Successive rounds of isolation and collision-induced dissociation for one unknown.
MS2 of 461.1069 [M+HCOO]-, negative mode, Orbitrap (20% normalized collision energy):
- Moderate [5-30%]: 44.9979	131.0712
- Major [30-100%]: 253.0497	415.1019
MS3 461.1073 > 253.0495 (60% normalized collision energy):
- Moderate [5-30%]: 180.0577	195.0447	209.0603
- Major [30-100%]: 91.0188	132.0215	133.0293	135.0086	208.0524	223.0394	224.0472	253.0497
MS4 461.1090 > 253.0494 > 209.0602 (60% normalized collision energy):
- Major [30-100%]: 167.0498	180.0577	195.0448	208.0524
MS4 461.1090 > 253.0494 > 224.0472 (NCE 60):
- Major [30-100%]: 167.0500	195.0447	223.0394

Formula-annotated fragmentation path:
C22H21O11- -(C7H12O7)-> C15H9O4- -(CO2)-> C14H9O2-
C22H21O11- -(C7H12O7)-> C15H9O4- -(CHO)-> C14H8O3-
- Which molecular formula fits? C21H20O9
- Best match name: Daidzin
- 2D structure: O=c1c(-c2ccc(O)cc2)coc2cc(OC3OC(CO)C(O)C(O)C3O)ccc12
